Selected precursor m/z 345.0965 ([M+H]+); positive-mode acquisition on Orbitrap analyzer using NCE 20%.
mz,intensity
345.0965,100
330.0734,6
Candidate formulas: C14H20F4OS2 (+0.2 ppm), C18H16O7 (-1.1 ppm), C12H25O5PS2 (+3.3 ppm), C11H18F6O3S (+3.3 ppm), C11H22ClFN4OS2 (-4.5 ppm); 50 CHNOPSFCl formulas within 5 ppm. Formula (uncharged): C18H16O7. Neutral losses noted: CH3 (a methyl radical) to 330.0734. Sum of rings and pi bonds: 11. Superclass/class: Flavonoids. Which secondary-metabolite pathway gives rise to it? Shikimates and Phenylpropanoids; Flavonoids. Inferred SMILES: o1c(-c2ccc(OC)c(O)c2)c(OC)c(=O)c2c(O)cc(OC)cc12. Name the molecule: Ayanin.
